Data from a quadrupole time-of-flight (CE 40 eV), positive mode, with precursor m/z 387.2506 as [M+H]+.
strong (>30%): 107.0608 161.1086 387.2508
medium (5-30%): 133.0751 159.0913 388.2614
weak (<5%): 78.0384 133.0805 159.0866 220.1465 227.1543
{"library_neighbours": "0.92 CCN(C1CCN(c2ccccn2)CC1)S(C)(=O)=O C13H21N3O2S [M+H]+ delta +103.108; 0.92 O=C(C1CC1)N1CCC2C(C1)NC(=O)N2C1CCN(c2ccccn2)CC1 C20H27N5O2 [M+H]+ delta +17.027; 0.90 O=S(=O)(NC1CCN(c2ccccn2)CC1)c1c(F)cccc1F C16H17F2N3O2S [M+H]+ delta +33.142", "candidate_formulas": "C20H30N6O2 (+0.8 ppm), C21H39O2PS (+6.4 ppm), C20H35FN2O2S (+7.8 ppm); 45 CHNOPSFCl formulas within 10 ppm", "formula": "C20H30N6O2", "smiles": "CN(C)CC(=O)N1CCC2C(C1)NC(=O)N2C1CCN(c2ccccn2)CC1", "name": "5-[2-(dimethylamino)acetyl]-1-[1-(pyridin-2-yl)piperidin-4-yl]-octahydro-1H-imidazo[4,5-c]pyridin-2-one"}
